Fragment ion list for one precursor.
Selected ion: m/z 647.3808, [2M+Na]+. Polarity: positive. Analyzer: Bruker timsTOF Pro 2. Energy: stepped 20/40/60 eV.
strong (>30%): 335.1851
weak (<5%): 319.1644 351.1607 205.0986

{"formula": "C18H24N4O", "smiles": "Cc1ccc(N2CCCC2)c(C(=O)N(C)Cc2nccn2C)c1"}
